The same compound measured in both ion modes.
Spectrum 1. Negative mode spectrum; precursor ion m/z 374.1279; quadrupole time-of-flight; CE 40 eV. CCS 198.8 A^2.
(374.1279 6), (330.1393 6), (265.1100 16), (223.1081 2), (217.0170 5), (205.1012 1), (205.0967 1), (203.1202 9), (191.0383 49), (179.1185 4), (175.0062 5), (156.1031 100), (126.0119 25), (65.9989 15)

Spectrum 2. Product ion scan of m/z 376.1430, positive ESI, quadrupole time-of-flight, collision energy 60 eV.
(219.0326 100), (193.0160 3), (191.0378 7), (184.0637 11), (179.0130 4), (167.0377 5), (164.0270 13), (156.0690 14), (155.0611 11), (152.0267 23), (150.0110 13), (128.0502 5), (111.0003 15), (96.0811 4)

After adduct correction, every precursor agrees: 375.1352 from 374.1279 as [M-H]-, 375.1357 from 376.1430 as [M+H]+.
1. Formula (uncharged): C19H22ClN3O3
2. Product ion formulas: from the [M-H]- precursor, 330.1393 C18H21ClN3O-, 217.0170 C11H6ClN2O-, 191.0383 C10H8ClN2-, 175.0062 C9H4ClN2-, 156.1031 C8H14NO2-
3. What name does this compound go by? 3-{1-[1-(3-chlorophenyl)-5-methyl-1H-pyrazole-4-carbonyl]piperidin-3-yl}propanoic acid
4. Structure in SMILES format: Cc1c(C(=O)N2CCCC(CCC(=O)O)C2)cnn1-c1cccc(Cl)c1
